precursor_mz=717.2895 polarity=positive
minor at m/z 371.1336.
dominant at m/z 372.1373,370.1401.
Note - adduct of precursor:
[2M+Na]+
Composition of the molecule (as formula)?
C17H22ClN5O
Write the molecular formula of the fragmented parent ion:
C34H44Cl2N10NaO2+
Which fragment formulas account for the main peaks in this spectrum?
370.1401 C17H22ClN5NaO+
Instrument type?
Bruker timsTOF Pro 2
Energy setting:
40 eV
Collision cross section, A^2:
256.9
